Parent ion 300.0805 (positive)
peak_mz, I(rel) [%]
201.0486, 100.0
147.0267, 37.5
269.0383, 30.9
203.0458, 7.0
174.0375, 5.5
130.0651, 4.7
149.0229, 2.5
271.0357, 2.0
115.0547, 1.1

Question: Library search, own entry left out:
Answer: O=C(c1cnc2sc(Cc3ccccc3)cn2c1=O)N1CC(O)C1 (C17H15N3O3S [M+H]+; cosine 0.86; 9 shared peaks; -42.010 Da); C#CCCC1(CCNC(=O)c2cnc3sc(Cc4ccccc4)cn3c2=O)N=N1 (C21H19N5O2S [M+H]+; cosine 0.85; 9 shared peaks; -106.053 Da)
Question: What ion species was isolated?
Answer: [M+H]+
Question: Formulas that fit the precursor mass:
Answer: C15H13N3O2S (+1.3 ppm), C10H16F3N3S2 (-1.8 ppm), C13H15FNO4P (+3.2 ppm); 48 CHNOPSFCl formulas within 10 ppm
Question: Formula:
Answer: C15H13N3O2S
Question: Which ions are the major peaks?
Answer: 269.0383 C14H9N2O2S+
Question: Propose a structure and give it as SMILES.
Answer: c1(Cc2ccccc2)cn2c(=O)c(C(=O)NC)cnc2s1
Question: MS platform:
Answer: Bruker timsTOF Pro 2
Question: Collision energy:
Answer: 40 eV
Question: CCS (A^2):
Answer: 167.1
